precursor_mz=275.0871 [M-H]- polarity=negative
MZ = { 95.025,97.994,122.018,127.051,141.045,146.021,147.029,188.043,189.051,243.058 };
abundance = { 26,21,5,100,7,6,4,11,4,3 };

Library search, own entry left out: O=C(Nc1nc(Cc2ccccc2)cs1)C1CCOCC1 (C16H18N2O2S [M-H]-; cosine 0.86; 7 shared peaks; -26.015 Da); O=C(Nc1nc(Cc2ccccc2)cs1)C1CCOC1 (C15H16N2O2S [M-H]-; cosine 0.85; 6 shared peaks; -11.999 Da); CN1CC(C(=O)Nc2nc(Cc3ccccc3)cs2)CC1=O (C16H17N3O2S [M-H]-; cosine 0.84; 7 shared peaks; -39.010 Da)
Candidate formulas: C11H15ClF2N4 (-3.5 ppm), C14H16N2O2S (+4.1 ppm), C16H14F2O2 (-6.6 ppm), C7H19ClFN4O2P (+9.3 ppm); 38 CHNOPSFCl formulas within 10 ppm
Q: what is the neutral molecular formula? C14H16N2O2S
Which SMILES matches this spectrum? COCCC(=O)Nc1nc(Cc2ccccc2)cs1
Instrument: Bruker timsTOF Pro 2
CE: 40 eV
CCS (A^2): 171.2
